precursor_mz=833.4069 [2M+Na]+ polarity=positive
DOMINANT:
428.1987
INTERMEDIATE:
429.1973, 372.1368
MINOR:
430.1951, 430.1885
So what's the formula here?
C21H31N3O3S
Instrument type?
Bruker timsTOF Pro 2
Which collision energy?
60 eV
CCS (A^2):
290.8
